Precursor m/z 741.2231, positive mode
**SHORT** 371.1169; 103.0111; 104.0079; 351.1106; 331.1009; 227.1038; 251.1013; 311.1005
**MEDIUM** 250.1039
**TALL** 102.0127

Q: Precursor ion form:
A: [2M+H]+
Q: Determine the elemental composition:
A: C16H17F3N4OS
Q: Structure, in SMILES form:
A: O=C(NCC1(c2cccc(C(F)(F)F)c2)CCCC1)Nc1nncs1
Q: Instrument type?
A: Bruker timsTOF Pro 2
Q: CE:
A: 60 eV
Q: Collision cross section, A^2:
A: 252.2
